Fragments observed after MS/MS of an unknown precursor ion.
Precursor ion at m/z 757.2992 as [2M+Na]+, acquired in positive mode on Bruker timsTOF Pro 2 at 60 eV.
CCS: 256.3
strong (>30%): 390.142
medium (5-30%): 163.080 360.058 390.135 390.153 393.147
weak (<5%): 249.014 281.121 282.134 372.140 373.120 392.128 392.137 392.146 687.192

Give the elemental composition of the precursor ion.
C34H50N6NaO8S2+
What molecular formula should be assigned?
C17H25N3O4S
Rings/DBs:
7
In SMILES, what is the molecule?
Cc1ccc(C(=O)NCC(=O)N2CCC(N(C)S(C)(=O)=O)CC2)cc1
